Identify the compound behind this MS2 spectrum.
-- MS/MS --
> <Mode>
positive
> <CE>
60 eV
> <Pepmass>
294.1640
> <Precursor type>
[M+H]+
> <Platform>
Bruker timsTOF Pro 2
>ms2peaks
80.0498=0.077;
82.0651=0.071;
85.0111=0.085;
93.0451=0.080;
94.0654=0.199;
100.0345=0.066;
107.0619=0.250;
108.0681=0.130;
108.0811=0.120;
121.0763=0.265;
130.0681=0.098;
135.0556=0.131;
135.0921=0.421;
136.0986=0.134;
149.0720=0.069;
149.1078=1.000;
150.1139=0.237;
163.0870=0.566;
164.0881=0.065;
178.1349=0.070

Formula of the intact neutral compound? C15H23N3OS. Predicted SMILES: c12nn(C)c(C(=O)N3CCC(SC)CC3)c1CCCC2.
